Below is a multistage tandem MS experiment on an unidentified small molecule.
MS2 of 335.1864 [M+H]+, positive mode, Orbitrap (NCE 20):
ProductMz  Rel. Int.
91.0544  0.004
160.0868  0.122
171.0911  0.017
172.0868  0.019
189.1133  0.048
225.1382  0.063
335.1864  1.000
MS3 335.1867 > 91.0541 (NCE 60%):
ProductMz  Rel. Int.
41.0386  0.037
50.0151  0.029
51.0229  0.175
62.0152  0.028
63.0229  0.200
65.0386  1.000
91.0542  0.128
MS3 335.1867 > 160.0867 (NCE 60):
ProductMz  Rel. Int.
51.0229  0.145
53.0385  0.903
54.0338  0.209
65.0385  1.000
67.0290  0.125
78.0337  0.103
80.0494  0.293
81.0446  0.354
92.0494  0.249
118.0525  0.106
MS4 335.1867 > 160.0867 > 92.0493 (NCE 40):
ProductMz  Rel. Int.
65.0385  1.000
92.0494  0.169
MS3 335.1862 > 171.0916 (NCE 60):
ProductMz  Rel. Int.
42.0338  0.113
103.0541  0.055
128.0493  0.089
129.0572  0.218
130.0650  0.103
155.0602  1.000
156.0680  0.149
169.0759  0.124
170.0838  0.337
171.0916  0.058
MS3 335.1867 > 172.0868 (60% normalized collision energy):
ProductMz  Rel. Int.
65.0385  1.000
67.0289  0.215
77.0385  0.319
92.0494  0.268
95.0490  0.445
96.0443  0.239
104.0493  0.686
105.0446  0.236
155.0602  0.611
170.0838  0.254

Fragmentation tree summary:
C20H23N4O+ -(C13H16N4O)-> C7H7+
C20H23N4O+ -(C11H13NO)-> C9H10N3+ -(C3H4N2)-> C6H6N+
C20H23N4O+ -(C10H13NO)-> C10H10N3+
{"formula": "C20H22N4O", "smiles": "CCC(C(=O)N1CCc2c(cnc3cc(C)nn23)C1)c1ccccc1"}
